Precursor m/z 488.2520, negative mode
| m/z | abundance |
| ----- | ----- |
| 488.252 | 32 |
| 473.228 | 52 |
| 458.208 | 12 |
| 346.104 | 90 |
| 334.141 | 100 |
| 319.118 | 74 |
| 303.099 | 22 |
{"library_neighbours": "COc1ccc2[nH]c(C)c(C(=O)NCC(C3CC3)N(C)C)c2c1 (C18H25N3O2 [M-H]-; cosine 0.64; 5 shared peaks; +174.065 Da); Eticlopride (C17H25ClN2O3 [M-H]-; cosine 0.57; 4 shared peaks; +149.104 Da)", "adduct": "[M-H]-", "formula": "C25H31N9O2", "smiles": "COc1nn(C)cc1Nc1nccc(-c2c[nH]c3c(NC(=O)C(C)N4CCN(C)CC4)cccc23)n1", "name": "golidocitinib", "instrument": "Orbitrap ID-X", "collision_energy": "45% (normalized)"}
